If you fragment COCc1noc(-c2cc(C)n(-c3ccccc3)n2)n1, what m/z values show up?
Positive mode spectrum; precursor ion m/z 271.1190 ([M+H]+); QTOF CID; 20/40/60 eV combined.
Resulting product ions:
strong (>30%): 241.109 [C13H13N4O+] 185.072
medium (5-30%): 271.120 [C14H15N4O2+] 227.093 [C12H11N4O+] 209.083 [C12H9N4+] 157.077 [C10H9N2+] 142.054 [C9H6N2+] 130.066 116.050 89.039 83.025 [C3H3N2O+] 77.039 [C6H5+]
weak (<5%): 198.104 159.092 [C10H11N2+] 144.045 128.063
Ion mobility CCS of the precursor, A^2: 162.5
